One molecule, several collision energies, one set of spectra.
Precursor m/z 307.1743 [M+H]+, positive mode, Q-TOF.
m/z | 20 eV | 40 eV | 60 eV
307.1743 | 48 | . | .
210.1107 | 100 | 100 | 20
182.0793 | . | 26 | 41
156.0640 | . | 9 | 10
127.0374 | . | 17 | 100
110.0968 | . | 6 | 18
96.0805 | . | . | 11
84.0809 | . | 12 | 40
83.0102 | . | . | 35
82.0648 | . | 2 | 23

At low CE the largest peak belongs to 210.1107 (C9H15F3NO+); by high CE, 127.0374 (C4H6F3O+) is largest.
Q: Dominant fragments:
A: 210.1107 C9H15F3NO+; 182.0793 C7H11F3NO+; 156.0640 C5H9F3NO+; 127.0374 C4H6F3O+; 110.0968 C7H12N+; 96.0805 C6H10N+; 84.0809 C5H10N+; 83.0102 C2H2F3+
Q: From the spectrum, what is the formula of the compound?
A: C13H21F3N4O
Q: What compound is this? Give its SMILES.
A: Cc1nc(C)n(C2CCCN(CCOCC(F)(F)F)C2)n1
Q: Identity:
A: 3-(3,5-dimethyl-1H-1,2,4-triazol-1-yl)-1-[2-(2,2,2-trifluoroethoxy)ethyl]piperidine
